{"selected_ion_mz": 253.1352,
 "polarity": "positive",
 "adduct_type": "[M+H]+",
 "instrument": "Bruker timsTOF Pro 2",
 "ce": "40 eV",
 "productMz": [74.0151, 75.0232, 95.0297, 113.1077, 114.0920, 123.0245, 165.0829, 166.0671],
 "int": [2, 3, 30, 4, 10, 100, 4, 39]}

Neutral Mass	252.1274
Precursor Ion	C13H18FN2O2+
Fragments	166.0671 C9H9FNO+, 165.0829 C9H10FN2+, 123.0245 C7H4FO+, 114.0920 C6H12NO+, 95.0297 C6H4F+
Formula	C13H17FN2O2
Rdbe	6
Groups	amide; benzene ring; aryl fluoride
Smiles	c1cc(F)ccc1C(=O)NCCNC(=O)C(C)C
